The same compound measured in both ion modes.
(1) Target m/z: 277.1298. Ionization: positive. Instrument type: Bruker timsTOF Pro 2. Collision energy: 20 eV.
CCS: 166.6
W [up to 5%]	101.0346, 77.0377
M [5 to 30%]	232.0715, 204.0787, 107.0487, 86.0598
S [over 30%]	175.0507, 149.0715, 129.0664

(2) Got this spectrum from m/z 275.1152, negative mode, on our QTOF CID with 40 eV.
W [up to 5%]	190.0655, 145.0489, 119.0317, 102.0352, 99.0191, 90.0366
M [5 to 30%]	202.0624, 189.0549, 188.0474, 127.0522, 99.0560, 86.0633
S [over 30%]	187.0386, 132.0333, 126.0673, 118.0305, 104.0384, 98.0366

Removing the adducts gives 276.1225 from 277.1298 as [M+H]+; 276.1225 from 275.1152 as [M-H]-.
So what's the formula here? C13H16N4O3. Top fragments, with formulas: from the [M+H]+ precursor, 232.0715 C11H10N3O3+, 204.0787 C10H10N3O2+, 175.0507 C9H7N2O2+, 149.0715 C8H9N2O+, 86.0598 C4H8NO+. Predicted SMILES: CCNC(=O)CNc1nc(-c2cccc(OC)c2)no1.
